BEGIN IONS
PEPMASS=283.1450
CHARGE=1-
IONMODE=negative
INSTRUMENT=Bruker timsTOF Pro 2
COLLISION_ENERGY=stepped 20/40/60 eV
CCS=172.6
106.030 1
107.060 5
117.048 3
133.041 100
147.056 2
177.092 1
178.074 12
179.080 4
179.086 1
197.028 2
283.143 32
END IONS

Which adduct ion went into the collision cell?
[M-H]-
Enter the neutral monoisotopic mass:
284.1525
Formula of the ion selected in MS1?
C17H19N2O2-
Calculated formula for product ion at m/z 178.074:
C9H10N2O2-
What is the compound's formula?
C17H20N2O2
Total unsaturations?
9
Identify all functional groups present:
amide; methoxy; aniline nitrogen; benzene ring
2D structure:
COCC(=O)Nc1ccccc1NCc1ccccc1C
